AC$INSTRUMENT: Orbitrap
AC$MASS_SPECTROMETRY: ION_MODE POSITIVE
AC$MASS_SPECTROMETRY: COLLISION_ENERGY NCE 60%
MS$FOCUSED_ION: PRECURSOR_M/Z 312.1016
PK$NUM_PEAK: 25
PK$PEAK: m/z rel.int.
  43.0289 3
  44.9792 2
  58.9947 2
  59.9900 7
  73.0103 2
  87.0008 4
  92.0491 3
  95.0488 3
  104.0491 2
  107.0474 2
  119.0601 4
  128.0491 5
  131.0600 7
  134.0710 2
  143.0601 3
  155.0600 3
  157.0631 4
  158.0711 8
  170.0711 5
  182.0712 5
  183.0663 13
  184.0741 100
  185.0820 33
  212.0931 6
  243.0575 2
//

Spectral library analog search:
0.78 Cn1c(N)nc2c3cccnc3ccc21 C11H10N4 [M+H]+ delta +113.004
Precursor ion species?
[M+H]+
Formula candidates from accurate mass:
C14H13N7S (-3.2 ppm), C16H13F4NO (+3.2 ppm), C11H22NO5PS (-4.2 ppm); 25 CHNOPSFCl formulas within 5 ppm
Which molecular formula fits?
C14H13N7S
What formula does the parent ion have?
C14H14N7S+
Please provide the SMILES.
CC1=Nn2c(nnc2-c2cnn(-c3ccccc3)c2N)SC1
